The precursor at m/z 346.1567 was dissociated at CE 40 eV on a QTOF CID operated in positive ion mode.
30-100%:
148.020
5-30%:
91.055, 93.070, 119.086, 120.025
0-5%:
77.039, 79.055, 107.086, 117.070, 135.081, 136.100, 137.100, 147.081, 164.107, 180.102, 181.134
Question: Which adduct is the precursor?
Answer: [M+H]+
Question: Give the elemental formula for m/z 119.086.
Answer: C9H11+
Question: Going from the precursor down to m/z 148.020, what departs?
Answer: C10H18N2O2
Question: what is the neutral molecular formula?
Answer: C18H20FN3O3
Question: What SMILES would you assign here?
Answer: N#Cc1cc(C(=O)N2CCC(C3OCCC3C(N)=O)CC2)ccc1F
Question: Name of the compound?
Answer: (2R,3S)-2-[1-(3-cyano-4-fluorobenzoyl)piperidin-4-yl]oxolane-3-carboxamide
